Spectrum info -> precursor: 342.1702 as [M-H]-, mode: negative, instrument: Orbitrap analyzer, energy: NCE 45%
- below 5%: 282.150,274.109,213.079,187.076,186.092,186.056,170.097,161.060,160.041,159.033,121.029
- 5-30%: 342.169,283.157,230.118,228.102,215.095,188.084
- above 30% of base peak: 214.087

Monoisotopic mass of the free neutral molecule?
343.1784
Interpreted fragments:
283.157 C18H21NO2-, 230.118 C14H16NO2-, 228.102 C14H14NO2-, 215.095 C13H13NO2-, 214.087 C13H12NO2-, 188.084 C12H12O2-
Ion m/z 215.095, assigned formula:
C13H13NO2-
Fragment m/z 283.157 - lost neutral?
C2H3O2
Neutral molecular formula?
C20H25NO4
Which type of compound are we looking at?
Benzenoids > Phenol ethers > Anisoles
Which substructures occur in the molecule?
carboxylic acid, methoxy, nitrile, benzene ring
Compound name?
Cilomilast
Tentative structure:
O(c1cc(C2(C#N)CCC(C(=O)O)CC2)ccc1OC)C1CCCC1
